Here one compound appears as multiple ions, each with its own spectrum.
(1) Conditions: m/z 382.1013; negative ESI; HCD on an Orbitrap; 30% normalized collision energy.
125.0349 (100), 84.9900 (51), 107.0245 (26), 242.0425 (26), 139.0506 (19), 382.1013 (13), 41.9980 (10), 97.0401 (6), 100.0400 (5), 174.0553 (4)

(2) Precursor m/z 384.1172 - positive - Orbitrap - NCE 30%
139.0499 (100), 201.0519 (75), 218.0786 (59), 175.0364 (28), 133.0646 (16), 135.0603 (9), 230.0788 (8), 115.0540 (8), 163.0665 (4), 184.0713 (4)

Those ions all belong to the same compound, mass 383.1086 from 382.1013 as [M-H]-, 383.1099 from 384.1172 as [M+H]+.
What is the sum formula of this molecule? C17H16F3N3O4. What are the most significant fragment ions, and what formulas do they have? from the [M-H]- precursor, 139.0506 C6H7N2O2-, 125.0349 C5H5N2O2-, 107.0245 C5H3N2O-, 84.9900 CF3O-, 41.9980 CNO-. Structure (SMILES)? COC(=O)c1cnn(CC(=O)NC2(c3ccc(OC(F)(F)F)cc3)CC2)c1.
